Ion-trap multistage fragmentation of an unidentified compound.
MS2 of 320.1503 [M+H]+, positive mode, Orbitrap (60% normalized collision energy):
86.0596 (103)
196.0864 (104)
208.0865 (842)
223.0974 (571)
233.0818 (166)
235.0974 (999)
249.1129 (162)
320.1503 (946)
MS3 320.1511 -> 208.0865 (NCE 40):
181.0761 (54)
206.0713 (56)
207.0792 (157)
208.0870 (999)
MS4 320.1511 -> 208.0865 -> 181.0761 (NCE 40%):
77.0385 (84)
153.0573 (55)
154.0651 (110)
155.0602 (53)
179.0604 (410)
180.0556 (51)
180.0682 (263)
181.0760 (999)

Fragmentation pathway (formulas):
C18H18N5O+ -(C5H8N2O)-> C13H10N3+ -(CHN)-> C12H9N2+
Question: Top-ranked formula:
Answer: C18H17N5O
Question: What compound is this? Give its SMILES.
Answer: Cc1cc(N=CN2CCOCC2)n2c(nc3ccccc32)c1C#N
